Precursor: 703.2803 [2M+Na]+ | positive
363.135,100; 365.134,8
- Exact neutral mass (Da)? 340.1457
- Predicted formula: C16H24N2O4S
- Instrument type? Bruker timsTOF Pro 2
- Collision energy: 40 eV
- Collision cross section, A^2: 270.3
